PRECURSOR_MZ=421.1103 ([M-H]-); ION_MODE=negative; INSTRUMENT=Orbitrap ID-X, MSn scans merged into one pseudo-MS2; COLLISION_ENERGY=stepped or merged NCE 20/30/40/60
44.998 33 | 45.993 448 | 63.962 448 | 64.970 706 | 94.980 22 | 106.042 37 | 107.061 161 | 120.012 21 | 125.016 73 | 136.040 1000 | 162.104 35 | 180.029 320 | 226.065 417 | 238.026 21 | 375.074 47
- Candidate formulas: C19H23ClN4O3S (-0.9 ppm), C13H24F2N2O9S (+1.2 ppm), C19H20ClF5N2O (-2.0 ppm); 116 CHNOPSFCl formulas within 5 ppm
- Assigned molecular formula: C19H23ClN4O3S
- What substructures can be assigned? amide, sulfonamide, benzene ring, pyridine, piperazine, aryl chloride
- Output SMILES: O=C(Cc1ccccc1Cl)NCCS(=O)(=O)N1CCN(c2ccccn2)CC1
